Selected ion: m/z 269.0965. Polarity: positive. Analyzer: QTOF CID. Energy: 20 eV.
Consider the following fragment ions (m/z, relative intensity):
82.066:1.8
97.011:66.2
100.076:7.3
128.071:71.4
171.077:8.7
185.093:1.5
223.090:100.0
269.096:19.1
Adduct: [M+H]+
Formula: C12H16N2O3S
Smiles: O=C(CN1CCCC1C(=O)O)NCc1cccs1
